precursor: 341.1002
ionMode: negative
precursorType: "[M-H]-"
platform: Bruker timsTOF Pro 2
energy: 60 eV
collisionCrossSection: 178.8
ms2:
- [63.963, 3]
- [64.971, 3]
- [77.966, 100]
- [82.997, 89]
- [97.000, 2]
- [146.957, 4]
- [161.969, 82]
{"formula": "C15H22N2O3S2", "groups": "amide; sulfonamide; thiophene", "smiles": "CC(NS(=O)(=O)c1cccs1)C(=O)NCCC1=CCCCC1", "name": "N-[2-(cyclohex-1-en-1-yl)ethyl]-2-(thiophene-2-sulfonamido)propanamide"}
